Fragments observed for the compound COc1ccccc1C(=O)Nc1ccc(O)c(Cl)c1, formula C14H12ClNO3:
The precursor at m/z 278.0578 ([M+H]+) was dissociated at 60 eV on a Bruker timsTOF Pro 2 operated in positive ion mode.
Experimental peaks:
77.0396 100 C6H5+
79.0549 4 C6H7+
92.0266 83
105.0342 6 C7H5O+
120.0217 12
135.0451 46 C8H7O2+
